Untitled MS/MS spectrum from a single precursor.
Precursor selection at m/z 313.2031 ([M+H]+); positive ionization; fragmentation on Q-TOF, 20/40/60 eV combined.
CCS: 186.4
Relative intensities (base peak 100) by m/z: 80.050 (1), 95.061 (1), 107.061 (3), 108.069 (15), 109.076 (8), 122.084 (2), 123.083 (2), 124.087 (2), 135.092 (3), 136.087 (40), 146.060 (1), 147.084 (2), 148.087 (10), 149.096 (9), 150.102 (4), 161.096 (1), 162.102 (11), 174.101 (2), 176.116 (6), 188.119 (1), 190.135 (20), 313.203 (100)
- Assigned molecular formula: C18H24N4O
- What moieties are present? methoxy; aniline nitrogen; benzene ring; piperidine; pyrimidine
- Deduced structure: COc1cccc(NC2CCN(c3cc(C)nc(C)n3)CC2)c1
- Known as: 1-(2,6-dimethylpyrimidin-4-yl)-N-(3-methoxyphenyl)piperidin-4-amine
